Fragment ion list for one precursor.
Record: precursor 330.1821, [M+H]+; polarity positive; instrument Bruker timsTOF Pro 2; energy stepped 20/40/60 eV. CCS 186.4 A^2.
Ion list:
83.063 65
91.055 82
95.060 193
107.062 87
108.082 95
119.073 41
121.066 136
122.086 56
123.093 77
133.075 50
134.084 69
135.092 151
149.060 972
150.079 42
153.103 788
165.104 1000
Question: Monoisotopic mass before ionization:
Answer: 329.1739
Question: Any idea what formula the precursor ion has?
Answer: C18H24N3O3+
Question: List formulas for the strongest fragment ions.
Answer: 165.104 C9H13N2O+; 153.103 C8H13N2O+; 149.060 C9H9O2+
Question: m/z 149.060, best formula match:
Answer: C9H9O2+
Question: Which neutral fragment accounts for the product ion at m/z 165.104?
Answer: C9H11NO2
Question: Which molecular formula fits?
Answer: C18H23N3O3
Question: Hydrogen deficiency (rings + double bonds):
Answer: 9
Question: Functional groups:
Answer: amide, methoxy, benzene ring, pyrazole
Question: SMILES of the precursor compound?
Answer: COc1ccc(C(=O)NCC2CCOC2c2cnn(C)c2)c(C)c1
